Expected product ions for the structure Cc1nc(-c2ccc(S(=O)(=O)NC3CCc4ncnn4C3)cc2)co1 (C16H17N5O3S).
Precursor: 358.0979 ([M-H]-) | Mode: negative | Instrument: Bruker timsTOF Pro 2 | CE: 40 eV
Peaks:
strong (>30%): 173.0725 237.0340 [C10H9N2O3S-]
medium (5-30%): 82.0410 [C3H4N3-] 104.0513 130.0536 132.0452 158.0620 [C10H8NO-] 174.0567 222.0235 [C10H8NO3S-] 358.0993 [C16H16N5O3S-]
weak (<5%): 135.0678 [C6H7N4-] 137.0839 [C6H9N4-]
CCS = 189.5
